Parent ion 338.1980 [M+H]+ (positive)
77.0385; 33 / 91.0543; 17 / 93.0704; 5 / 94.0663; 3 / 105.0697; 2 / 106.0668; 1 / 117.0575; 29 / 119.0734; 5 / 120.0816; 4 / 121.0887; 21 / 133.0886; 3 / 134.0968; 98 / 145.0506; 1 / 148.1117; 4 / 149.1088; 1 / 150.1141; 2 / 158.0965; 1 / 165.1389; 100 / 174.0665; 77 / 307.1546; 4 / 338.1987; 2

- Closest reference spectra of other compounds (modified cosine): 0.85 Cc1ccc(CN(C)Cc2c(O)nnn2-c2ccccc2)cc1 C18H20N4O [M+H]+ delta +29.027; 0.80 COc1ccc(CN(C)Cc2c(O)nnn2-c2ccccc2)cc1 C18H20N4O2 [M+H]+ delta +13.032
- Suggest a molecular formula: C19H23N5O
- Any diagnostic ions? 91.0543 = benzyl/tropylium; 77.0385 = phenyl
- Top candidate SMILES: c1cc(CN(C)Cc2c(O)nnn2-c2ccccc2)cc(N(C)C)c1
- Instrument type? Bruker timsTOF Pro 2
- Energy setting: 20/40/60 eV combined
- CCS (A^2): 180.8
